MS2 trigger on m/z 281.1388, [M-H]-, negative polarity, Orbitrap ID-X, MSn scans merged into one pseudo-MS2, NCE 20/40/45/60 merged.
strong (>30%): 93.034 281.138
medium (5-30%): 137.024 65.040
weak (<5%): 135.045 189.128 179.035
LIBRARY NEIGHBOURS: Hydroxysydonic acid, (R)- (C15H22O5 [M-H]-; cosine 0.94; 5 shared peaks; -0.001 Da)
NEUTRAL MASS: 282.1467
FORMULA: C15H22O5
FRAGMENTS: 189.128 C13H17O-, 137.024 C7H5O3-, 135.045 C8H7O2-, 93.034 C6H5O-, 65.040 C5H5-
NP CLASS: Terpenoids; Sesquiterpenoids; Bisabolane sesquiterpenoids
NAME: 12-Hydroxysydonic acid
SMILES: CC(CO)CCCC(C)(O)c1ccc(C(=O)O)cc1O
